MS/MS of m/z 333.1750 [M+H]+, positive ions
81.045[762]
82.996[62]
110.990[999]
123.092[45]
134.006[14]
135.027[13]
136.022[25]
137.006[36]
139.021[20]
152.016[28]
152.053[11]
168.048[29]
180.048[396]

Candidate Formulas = C13H27ClF2N2O3 (-0.3 ppm), C17H24N4OS (+1.9 ppm), C16H26ClFN2O2 (+3.1 ppm), C9H20F4N8O (-5.7 ppm), C13H26F2O7 (+9.2 ppm); 35 CHNOPSFCl formulas within 10 ppm
Formula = C17H24N4OS
Smiles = CC(C)n1ccnc1CN1CCCN(C(=O)c2ccsc2)CC1
Instrument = Bruker timsTOF Pro 2
Collision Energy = 60 eV
Ccs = 178.9
